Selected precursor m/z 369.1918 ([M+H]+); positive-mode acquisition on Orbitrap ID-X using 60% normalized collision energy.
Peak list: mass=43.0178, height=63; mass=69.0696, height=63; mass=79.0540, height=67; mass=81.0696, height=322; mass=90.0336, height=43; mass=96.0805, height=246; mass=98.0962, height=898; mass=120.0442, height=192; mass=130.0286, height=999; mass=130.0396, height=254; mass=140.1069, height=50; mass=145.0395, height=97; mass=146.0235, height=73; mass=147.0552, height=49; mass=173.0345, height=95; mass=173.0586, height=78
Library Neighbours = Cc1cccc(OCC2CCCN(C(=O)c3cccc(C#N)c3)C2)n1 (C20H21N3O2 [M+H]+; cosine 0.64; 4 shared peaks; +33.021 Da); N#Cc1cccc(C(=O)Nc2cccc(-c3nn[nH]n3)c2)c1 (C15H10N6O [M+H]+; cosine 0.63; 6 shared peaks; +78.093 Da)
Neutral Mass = 368.1848
Candidate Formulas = C12H25F5N4O3 (-0.4 ppm), C20H24N4O3 (-0.9 ppm), C15H33ClN4S2 (+2.7 ppm); 29 CHNOPSFCl formulas within 5 ppm
Formula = C20H24N4O3
Smiles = CC(=O)NC(c1nc(-c2ccc(C(=O)NC3CC3)cc2)no1)C1CCCC1
Name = 4-{5-[cyclopentyl(acetamido)methyl]-1,2,4-oxadiazol-3-yl}-N-cyclopropylbenzamide
